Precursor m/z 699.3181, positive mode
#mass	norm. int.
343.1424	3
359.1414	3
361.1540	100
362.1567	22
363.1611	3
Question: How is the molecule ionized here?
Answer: [2M+Na]+
Question: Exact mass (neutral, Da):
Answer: 338.1642
Question: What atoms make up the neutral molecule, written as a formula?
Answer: C17H23FN2O4
Question: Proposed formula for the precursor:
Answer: C34H46F2N4NaO8+
Question: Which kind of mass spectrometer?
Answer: Bruker timsTOF Pro 2
Question: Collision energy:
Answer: 60 eV
Question: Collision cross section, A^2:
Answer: 244.8
